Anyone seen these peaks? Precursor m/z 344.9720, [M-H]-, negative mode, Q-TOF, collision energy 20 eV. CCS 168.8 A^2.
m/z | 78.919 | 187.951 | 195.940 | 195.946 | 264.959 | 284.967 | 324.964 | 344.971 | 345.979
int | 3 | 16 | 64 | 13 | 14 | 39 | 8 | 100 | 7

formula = C12H12BrFN2O2S
precursor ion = C12H11BrFN2O2S-
diagnostic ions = 78.919 = bromide
name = N-(5-bromo-2-fluorophenyl)-2-oxo-2-(thiomorpholin-4-yl)acetamide
smiles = O=C(Nc1cc(Br)ccc1F)C(=O)N1CCSCC1
